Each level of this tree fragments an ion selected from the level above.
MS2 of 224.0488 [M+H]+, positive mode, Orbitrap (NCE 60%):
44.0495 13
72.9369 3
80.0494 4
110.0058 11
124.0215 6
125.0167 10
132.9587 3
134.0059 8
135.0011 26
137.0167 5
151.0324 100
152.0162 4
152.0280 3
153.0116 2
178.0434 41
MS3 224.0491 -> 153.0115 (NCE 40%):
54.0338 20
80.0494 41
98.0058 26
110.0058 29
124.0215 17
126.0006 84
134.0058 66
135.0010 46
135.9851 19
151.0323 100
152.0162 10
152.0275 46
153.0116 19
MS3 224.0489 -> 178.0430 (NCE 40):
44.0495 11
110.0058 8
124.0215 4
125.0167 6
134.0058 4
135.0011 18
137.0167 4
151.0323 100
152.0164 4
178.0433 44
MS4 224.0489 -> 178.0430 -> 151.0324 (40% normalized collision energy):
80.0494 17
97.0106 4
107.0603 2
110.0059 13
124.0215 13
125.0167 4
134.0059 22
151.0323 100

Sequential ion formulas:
C9H10N3O2S+ -(CH2O2)-> C8H8N3S+ -(CHN)-> C7H7N2S+
{"formula": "C9H9N3O2S", "smiles": "CC(Nc1ncnc2sccc12)C(=O)O"}
